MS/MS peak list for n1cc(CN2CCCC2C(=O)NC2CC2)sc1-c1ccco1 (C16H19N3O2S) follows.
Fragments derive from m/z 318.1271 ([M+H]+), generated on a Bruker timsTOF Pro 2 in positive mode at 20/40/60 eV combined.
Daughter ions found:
70.9951  0.065 / 94.0291  0.031 = C5H4NO+ / 120.0451  0.036 = C7H6NO+ / 164.0172  1.000 = C8H6NOS+ / 166.0143  0.064
